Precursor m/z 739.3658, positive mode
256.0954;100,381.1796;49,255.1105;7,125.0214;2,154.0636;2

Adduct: [2M+Na]+
Neutral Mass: 358.1893
Formula: C20H26N2O4
Fragments: 381.1796 C20H26N2NaO4+; 256.0954 C13H15NNaO3+; 255.1105 C13H16N2NaO2+
Rdbe: 9
Smiles: CC(=O)N1CCc2ccccc2C1CC(=O)NC1(C(=O)O)CCCCC1
Instrument: Bruker timsTOF Pro 2
Collision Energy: 60 eV
Ccs: 271.6
